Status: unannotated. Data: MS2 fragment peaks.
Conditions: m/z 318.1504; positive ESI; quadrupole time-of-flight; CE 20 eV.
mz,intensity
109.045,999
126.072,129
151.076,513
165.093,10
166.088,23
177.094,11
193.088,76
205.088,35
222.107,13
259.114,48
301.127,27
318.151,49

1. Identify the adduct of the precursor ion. [M+H]+
2. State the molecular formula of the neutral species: C18H20FNO3
3. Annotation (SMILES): O(C)c1cc(CCC(=O)NCc2ccc(F)cc2)ccc1OC
